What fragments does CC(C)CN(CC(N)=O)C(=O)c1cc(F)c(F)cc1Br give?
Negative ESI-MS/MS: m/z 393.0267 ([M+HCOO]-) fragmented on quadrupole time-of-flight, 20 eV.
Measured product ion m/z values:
strong (>30%): 155.082
medium (5-30%): 78.919 98.014 98.011
CCS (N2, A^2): 175.1
